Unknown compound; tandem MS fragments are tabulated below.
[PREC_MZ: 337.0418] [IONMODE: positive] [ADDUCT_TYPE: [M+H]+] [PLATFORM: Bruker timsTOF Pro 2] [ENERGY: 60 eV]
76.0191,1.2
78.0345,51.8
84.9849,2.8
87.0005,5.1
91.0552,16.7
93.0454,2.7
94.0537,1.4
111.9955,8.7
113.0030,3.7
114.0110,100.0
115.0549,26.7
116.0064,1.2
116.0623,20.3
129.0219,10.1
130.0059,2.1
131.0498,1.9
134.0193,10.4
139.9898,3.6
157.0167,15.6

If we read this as [M+H]+, the neutral should be 337.0418 - 1.0073 = 336.0345 Da.
Of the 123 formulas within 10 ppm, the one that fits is C15H13ClN2O3S (+2.9 ppm, RDBE 10).
Working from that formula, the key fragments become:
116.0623 C9H8+, loss of C6H6ClN2O3S
115.0549 C9H7+, loss of C6H7ClN2O3S
114.0110 C5H5ClN+, loss of C10H9NO3S
91.0552 C7H7+, loss of C8H7ClN2O3S; benzyl/tropylium
78.0345 C5H4N+, loss of C10H10ClNO3S
Fragment-to-structure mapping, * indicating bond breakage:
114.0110 *c1ccncc1Cl
78.0345 *c1ccncc1*
We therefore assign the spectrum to O=C(NC1CCS(=O)(=O)c2ccccc21)c1ccncc1Cl, a compound of formula C15H13ClN2O3S.
